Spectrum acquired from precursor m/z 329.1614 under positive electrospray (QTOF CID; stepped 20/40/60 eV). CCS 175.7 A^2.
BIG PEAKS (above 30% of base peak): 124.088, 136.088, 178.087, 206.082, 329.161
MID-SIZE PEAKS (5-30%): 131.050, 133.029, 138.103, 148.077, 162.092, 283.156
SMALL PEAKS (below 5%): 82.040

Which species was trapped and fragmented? [M+H]+
Q: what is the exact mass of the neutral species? 328.1535
Candidate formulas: C17H20N4O3 (+1.8 ppm), C17H28O2S2 (+3.2 ppm), C17H23ClF2N2 (+7.1 ppm); 45 CHNOPSFCl formulas within 10 ppm
Anyone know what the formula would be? C17H20N4O3
Anyone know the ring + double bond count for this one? 10
Resolved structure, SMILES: O=C(O)C1c2ccccc2OCCN1Cc1nnc2n1CCCC2
